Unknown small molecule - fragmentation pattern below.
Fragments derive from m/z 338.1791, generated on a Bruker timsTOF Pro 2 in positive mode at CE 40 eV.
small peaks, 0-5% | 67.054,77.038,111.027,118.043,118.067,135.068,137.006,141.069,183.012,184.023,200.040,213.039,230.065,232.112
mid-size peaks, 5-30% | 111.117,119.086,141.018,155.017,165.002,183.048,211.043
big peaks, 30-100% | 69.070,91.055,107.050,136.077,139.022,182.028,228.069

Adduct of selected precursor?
[M+H]+
Proposed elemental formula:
C18H27NO3S
Annotation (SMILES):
CCS(=O)(=O)c1ccc(CC(=O)NC2C(C)CCCC2C)cc1
